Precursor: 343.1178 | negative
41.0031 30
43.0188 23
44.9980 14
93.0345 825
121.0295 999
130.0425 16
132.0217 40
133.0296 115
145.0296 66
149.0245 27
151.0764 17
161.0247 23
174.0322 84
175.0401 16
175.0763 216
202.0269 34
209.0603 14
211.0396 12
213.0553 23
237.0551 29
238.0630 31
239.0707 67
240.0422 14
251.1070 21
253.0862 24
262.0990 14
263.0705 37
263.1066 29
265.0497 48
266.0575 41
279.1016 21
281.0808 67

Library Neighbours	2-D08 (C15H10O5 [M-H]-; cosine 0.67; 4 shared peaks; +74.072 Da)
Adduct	[M-H]-
Neutral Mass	344.1260
Candidate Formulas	C8H13F5N10 (+1.7 ppm), C19H20O6 (-2.6 ppm), C12H25FN2O4S2 (+3.2 ppm); 37 CHNOPSFCl formulas within 5 ppm
Formula	C19H20O6
Rdbe	10
Groups	ketone, phenol, alcohol, benzene ring
Smiles	CC1CC(=O)C2=C(C1)CC(O)C1(O)C2C(=O)c2cccc(O)c2C1O
Name	Elmycin A
Main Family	Streptomycetaceae
Instrument	Orbitrap ID-X
Collision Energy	NCE 60%
